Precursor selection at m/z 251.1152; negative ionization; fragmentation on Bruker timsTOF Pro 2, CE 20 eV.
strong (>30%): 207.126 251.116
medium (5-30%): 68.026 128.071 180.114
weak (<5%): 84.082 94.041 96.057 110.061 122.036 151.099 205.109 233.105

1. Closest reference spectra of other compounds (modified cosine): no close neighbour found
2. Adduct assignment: [M-H]-
3. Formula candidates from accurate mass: C11H16N4O3 (+0.9 ppm), C8H17FN4O4 (-3.6 ppm), C11H19ClF2N2 (+7.9 ppm), C9H13FN8 (-8.9 ppm); 11 CHNOPSFCl formulas within 10 ppm
4. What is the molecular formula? C11H16N4O3
5. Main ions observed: 207.126 C10H15N4O-; 180.114 C9H14N3O-; 128.071 C6H10NO2-; 122.036 C5H4N3O-; 68.026 C2H2N3-
6. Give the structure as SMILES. CC(C(=O)N1CCCCC1C(=O)O)n1cncn1
